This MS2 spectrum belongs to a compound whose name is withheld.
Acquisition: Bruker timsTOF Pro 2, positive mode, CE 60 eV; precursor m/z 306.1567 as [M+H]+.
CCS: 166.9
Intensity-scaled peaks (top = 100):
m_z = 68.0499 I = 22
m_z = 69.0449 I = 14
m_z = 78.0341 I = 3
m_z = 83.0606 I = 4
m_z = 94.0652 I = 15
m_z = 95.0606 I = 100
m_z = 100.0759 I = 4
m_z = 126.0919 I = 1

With [M+H]+ as the ion type, we get M = 306.1567 - 1.0073 = 305.1494.
18 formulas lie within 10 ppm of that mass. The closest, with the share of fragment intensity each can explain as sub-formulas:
C11H20FN5O4 -1.7 ppm, 100%
C14H19N5O3 +2.1 ppm, 100%
C12H16FN9 -6.1 ppm, 100%
No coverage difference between C14H19N5O3 and C12H16FN9 was observed; formula = C14H19N5O3 (+2.1 ppm, RDBE 8).
Here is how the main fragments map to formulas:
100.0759 C5H10NO+, loss of C9H10N4O2
95.0606 C5H7N2+, loss of C9H13N3O3
94.0652 C6H8N+, loss of C8H12N4O3
83.0606 C4H7N2+, loss of C10H13N3O3
78.0341 C5H4N+, loss of C9H16N4O3
69.0449 C3H5N2+, loss of C11H15N3O3
68.0499 C4H6N+, loss of C10H14N4O3
Candidate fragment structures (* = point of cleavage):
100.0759 *C1CC(OC)CN1*
95.0606 *C(C)n1cccn1
83.0606 *C(*)n1cccn1
69.0449 *n1cccn1
Result: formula C14H19N5O3, SMILES COC1CC(c2nc(C)no2)N(C(=O)C(C)n2cccn2)C1
